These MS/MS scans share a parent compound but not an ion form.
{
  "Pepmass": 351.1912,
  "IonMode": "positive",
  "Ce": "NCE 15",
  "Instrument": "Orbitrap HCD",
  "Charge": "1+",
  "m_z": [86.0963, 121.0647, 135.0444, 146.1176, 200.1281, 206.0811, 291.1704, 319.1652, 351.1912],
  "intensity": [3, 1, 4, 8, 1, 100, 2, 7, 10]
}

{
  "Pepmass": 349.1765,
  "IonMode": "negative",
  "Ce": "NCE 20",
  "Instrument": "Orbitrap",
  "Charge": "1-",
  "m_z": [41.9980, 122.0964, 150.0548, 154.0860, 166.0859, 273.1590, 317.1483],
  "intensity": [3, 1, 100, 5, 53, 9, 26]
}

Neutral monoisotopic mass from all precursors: 350.1839 from 351.1912 as [M+H]+, 350.1838 from 349.1765 as [M-H]-.
Elemental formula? C18H26N2O5. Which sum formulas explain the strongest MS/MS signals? from the [M+H]+ precursor, 319.1652 C17H23N2O4+; 206.0811 C11H12NO3+; 146.1176 C7H16NO2+; 135.0444 C8H7O2+. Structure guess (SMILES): COC(=O)C(CC(C)C)NC(=O)CCNC(=O)c1cccc(OC)c1.
